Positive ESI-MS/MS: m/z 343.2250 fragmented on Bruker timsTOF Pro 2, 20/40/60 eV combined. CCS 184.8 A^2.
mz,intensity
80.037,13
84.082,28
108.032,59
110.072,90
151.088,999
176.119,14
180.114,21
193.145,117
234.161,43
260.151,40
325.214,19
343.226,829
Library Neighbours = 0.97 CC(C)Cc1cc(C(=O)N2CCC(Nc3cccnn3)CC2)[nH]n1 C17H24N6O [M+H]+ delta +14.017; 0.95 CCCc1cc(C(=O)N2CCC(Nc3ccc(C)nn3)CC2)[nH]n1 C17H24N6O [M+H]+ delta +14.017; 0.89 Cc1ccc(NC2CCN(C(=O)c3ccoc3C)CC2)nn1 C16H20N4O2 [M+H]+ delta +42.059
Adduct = [M+H]+
Formula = C18H26N6O
Precursor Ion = C18H27N6O+
Smiles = Cc1ccc(NC2CCN(C(=O)c3cc(CC(C)C)n[nH]3)CC2)nn1
Name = 6-methyl-N-{1-[3-(2-methylpropyl)-1H-pyrazole-5-carbonyl]piperidin-4-yl}pyridazin-3-amine
